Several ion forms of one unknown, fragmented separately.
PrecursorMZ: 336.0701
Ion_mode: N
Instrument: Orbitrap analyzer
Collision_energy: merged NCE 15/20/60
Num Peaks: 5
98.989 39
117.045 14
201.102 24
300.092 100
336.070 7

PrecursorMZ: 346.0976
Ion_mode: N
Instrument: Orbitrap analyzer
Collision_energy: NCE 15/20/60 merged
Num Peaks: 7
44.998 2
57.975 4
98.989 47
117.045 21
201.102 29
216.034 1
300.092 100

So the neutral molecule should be 301.1007 from 336.0701 as [M+Cl]-, 301.0994 from 346.0976 as [M+HCOO]-.
- So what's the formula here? C14H15N5OS
- Identify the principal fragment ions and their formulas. from the [M+Cl]- precursor, 300.092 C14H14N5OS-
- Inferred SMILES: CC(C)CC(=O)Nc1cccc(-c2nn3cnnc3s2)c1
